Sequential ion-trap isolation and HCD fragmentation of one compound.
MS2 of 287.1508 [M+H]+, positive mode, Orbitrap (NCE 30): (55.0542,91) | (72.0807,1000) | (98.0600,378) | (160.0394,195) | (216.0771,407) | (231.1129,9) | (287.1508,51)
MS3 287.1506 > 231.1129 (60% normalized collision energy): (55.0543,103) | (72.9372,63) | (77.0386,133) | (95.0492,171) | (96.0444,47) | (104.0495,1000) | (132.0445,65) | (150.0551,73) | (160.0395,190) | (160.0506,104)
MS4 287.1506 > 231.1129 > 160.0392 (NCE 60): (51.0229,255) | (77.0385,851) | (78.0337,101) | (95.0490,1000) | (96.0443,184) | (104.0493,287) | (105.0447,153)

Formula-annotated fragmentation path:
C15H19N4O2+ -(C2H4N2)-> C13H15N2O2+
Q: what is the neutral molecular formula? C15H18N4O2. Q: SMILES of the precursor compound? Cc1noc(-c2ccc(C)c(NC(=O)N3CCCC3)c2)n1.
